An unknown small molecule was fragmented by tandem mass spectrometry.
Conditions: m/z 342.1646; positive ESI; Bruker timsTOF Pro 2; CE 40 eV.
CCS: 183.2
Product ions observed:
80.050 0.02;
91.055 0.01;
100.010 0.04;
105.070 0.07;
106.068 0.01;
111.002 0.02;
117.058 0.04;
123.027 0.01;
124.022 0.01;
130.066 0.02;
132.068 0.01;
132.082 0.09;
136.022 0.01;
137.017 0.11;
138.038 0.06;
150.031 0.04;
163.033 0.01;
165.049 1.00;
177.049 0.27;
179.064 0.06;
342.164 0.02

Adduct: [M+H]+
Formula: C19H23N3OS
Smiles: CCOC(CNCc1c(C2CC2)nc2sccn12)c1ccccc1
